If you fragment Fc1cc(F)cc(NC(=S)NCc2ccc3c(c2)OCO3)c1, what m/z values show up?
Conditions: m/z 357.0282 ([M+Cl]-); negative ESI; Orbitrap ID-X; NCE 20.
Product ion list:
321.050,1.00 128.031,0.29 192.012,0.14
